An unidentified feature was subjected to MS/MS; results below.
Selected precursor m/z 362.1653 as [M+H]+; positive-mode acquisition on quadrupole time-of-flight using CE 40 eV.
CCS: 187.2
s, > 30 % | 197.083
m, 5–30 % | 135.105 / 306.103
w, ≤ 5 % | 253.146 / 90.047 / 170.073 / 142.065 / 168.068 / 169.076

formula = C17H23N5O2S
smiles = CN(C)Cc1ccc(S(=O)(=O)Nc2nn(C(C)(C)C)cc2C#N)cc1
